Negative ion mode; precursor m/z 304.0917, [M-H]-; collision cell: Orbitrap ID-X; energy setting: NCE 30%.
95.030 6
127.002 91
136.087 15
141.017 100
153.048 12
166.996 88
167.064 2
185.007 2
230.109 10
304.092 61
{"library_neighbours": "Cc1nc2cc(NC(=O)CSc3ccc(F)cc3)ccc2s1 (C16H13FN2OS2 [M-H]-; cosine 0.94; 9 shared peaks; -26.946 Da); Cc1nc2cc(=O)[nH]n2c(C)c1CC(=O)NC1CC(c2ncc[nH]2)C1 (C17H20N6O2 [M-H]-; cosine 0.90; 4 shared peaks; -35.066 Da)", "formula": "C15H16FN3OS", "precursor_ion": "C15H15FN3OS-", "smiles": "Cn1nc2c(c1NC(=O)CSc1ccc(F)cc1)CCC2"}
